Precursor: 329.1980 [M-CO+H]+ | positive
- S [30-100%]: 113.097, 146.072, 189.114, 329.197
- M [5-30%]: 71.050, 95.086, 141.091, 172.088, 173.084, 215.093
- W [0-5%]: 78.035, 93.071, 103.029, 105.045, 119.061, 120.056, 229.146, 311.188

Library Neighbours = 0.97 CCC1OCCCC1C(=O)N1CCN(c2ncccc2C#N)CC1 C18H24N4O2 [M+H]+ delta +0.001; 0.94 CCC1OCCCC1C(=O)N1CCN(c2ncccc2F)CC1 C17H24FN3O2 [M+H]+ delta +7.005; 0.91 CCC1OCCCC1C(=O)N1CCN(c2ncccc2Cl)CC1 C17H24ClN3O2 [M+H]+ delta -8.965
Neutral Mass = 356.1848
Formula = C19H24N4O3
Smiles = CCc1occc1C(=O)NC1CCC(=O)N(C2CC2)C1c1ccnn1C
Instrument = Bruker timsTOF Pro 2
Collision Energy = stepped 20/40/60 eV
Ccs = 180.2
